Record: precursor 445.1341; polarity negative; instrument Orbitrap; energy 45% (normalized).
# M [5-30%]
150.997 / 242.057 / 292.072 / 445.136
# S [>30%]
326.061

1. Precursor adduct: [M-H]-
2. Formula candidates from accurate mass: C24H22N4O3S (+0.3 ppm), C10H23ClF4N8O5 (-0.5 ppm), C22H24FN2O5P (+1.5 ppm); 131 CHNOPSFCl formulas within 5 ppm
3. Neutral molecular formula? C24H22N4O3S
4. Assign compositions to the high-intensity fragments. 326.061 C16H12N3O3S-; 150.997 C6H3N2OS-
5. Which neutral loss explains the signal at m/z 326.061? C8H9N
6. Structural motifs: amide, imide, tertiary amine, benzene ring, thiazole
7. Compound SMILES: O=C(Nc1nc2c(s1)CN(Cc1ccccc1)CC2)c1cccc(N2C(=O)CCC2=O)c1
